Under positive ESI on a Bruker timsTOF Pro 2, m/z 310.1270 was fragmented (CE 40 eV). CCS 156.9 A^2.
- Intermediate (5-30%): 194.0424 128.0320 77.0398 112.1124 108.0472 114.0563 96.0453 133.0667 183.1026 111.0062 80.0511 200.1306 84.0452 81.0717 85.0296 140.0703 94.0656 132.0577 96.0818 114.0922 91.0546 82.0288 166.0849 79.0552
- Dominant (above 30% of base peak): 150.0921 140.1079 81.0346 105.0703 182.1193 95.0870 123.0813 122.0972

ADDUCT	[M+H]+
NEUTRAL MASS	309.1188
PRECURSOR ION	C13H19F3NO4+
FRAGMENTS	140.1079 C8H14NO+; 105.0703 C8H9+; 95.0870 C7H11+
FORMULA	C13H18F3NO4
RDBE	4
GROUPS	ester; amide; methoxy; piperidine; trifluoromethyl
SMILES	COC(=O)C1CC2C(CCC(C)N2C(=O)CC(F)(F)F)O1
